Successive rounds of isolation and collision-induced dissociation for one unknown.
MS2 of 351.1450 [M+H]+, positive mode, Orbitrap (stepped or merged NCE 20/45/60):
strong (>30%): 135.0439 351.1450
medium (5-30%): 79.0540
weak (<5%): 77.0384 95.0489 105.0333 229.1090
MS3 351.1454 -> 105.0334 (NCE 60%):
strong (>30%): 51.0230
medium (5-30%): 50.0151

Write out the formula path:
C19H19N4O3+ -(C12H14N4O2)-> C7H5O+
{"formula": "C19H18N4O3", "class": "Organoheterocyclic compounds > Diazines > Pyrimidines and pyrimidine derivatives", "smiles": "c1(-c2cccc(OC)c2)cc(NCc2ccc3c(c2)OCO3)nc(N)n1"}
